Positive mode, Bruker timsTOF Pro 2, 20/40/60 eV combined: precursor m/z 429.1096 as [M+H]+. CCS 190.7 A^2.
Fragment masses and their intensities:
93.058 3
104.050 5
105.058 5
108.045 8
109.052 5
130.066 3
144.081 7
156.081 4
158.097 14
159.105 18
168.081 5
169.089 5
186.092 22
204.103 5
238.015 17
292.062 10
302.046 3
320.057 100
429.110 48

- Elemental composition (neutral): C19H19F3N2O4S
- MS2 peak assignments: 320.057 C13H13F3NO3S+, 292.062 C12H13F3NO2S+, 238.015 C8H7F3NO2S+, 159.105 C11H13N+, 144.081 C10H10N+, 109.052 C6H7NO+, 108.045 C6H6NO+, 105.058 C7H7N+
- Substructures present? amide; sulfone; phenol; aniline nitrogen; benzene ring; piperidine; trifluoromethyl
- Structure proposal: O=S(=O)(c1ccccc1N1CCC(C(=O)Nc2ccc(O)cc2)CC1)C(F)(F)F
